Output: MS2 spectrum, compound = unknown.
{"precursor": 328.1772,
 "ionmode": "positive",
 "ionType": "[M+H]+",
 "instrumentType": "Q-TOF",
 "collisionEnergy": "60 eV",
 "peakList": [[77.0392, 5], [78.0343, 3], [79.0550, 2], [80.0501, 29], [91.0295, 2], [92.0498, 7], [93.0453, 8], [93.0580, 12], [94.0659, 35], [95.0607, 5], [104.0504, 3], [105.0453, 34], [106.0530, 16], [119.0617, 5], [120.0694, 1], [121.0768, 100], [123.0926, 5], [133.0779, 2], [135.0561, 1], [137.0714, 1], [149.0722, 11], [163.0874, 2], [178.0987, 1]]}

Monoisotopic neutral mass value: 327.1695
Precursor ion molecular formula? C17H22N5O2+
Peak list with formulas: 149.0722 C8H9N2O+; 121.0768 C7H9N2+; 106.0530 C6H6N2+; 105.0453 C6H5N2+; 93.0580 C6H7N+; 93.0453 C5H5N2+; 92.0498 C6H6N+; 80.0501 C5H6N+
Deduce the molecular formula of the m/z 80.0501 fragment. C5H6N+
Product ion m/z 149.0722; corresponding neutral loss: C9H13N3O
What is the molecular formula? C17H21N5O2
Q: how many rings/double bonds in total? 10
What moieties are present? amide; aniline nitrogen; pyridine; morpholine; pyrazole
Structure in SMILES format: Cn1ncc(C(=O)Nc2ccc(N3CCOCC3)cn2)c1C1CC1
